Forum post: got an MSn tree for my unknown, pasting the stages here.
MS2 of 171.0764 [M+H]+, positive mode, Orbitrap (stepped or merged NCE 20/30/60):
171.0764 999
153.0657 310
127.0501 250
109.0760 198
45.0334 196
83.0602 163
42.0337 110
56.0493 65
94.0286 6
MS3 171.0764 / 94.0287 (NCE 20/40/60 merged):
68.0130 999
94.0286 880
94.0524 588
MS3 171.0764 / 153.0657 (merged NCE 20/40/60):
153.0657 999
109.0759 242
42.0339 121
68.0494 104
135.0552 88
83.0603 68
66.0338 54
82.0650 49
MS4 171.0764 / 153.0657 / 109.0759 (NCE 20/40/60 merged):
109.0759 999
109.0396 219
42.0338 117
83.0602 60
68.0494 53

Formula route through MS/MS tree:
C7H11N2O3+, minus C2H7NO2 gives C5H4NO+
C7H11N2O3+, minus H2O gives C7H9N2O2+, minus CO2 gives C6H9N2+
1. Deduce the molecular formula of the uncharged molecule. C7H10N2O3
2. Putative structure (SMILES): Cc1c(C(=O)O)cnn1CCO
